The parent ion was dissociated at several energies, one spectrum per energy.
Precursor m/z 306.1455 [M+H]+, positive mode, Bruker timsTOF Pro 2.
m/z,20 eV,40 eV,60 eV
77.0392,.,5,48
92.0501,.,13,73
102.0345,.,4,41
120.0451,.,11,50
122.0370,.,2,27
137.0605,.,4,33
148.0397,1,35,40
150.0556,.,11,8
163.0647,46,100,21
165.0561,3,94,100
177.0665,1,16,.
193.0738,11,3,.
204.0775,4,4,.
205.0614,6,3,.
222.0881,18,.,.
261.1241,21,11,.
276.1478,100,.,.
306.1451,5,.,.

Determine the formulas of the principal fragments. 222.0881 C10H12N3O3+; 177.0665 C9H9N2O2+; 137.0605 C8H9O2+; 122.0370 C5H4N3O+; 77.0392 C6H5+
Molecular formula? C15H19N3O4
Resolved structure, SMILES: CCCCC(=O)Nc1nonc1-c1ccc(OC)c(OC)c1
Q: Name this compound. N-[4-(3,4-dimethoxyphenyl)-1,2,5-oxadiazol-3-yl]pentanamide
